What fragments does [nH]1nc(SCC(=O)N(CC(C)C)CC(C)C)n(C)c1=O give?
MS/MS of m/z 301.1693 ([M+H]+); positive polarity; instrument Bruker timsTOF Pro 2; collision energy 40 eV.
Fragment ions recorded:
strong (>30%): 74.007 128.144 144.024 172.018
medium (5-30%): 71.024 72.081 86.097 130.007 130.160
weak (<5%): 100.051 100.076 128.108
